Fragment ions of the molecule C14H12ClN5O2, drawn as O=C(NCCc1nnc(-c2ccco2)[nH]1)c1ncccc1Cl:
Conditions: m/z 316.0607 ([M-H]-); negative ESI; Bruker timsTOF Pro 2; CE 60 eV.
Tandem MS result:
79.019:26 / 92.012:6 / 94.030:20 / 119.049:16 / 120.057:100 C6H6N3- / 132.055:11 C7H6N3- / 148.051:25 C7H6N3O- / 160.052:19 C8H6N3O-
Ion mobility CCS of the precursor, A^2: 175.4
